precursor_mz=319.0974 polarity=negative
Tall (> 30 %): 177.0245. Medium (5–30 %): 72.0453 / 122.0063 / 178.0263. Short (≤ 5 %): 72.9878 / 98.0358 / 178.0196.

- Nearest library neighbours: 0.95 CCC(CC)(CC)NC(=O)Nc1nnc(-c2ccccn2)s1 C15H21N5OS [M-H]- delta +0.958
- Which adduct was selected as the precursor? [M-H]-
- Candidate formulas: C13H16N6O2S (-2.7 ppm), C8H19F2N4O5P (-4.5 ppm), C7H22Cl2N8S (-5.8 ppm); 70 CHNOPSFCl formulas within 10 ppm
- Molecular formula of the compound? C13H16N6O2S
- Annotated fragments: 177.0245 C7H5N4S-, 72.0453 C3H6NO-
- What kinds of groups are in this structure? amide, urea, pyridine
- Structure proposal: CNC(=O)CCN(C)C(=O)Nc1nnc(-c2ccccn2)s1
- Instrument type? Bruker timsTOF Pro 2
- Which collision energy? 40 eV
- CCS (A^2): 177.4
